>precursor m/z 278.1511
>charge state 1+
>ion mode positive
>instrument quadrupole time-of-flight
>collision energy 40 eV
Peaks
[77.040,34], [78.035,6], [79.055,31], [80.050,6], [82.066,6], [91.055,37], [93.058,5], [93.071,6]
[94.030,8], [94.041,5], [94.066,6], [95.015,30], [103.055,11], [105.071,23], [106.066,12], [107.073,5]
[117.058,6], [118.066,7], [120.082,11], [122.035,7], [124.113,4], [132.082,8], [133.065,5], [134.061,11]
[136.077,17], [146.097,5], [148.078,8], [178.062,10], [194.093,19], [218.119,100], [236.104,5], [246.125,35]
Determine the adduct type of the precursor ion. [M+H]+. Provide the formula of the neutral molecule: C14H19N3O3. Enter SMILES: COC(=O)c1ccc(N2CC(C)OC(C3CC3)C2)nn1.
